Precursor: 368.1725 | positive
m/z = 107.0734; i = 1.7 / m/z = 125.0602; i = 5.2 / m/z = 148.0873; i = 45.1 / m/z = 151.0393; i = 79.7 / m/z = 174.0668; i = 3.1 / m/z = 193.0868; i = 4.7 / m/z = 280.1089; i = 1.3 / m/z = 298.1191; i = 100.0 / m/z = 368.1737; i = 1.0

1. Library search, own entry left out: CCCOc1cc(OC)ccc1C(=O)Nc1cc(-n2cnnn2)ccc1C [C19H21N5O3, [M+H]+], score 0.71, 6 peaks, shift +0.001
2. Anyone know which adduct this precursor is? [M+H]+
3. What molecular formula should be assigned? C19H21N5O3
4. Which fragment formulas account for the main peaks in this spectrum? 193.0868 C11H13O3+; 151.0393 C8H7O3+; 125.0602 C7H9O2+
5. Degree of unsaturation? 12
6. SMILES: N(C(=O)c1ccc(OC)cc1OC(C)C)c1cc(-n2cnnn2)ccc1C
7. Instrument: Bruker timsTOF Pro 2
8. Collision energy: 20 eV
9. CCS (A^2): 194.8
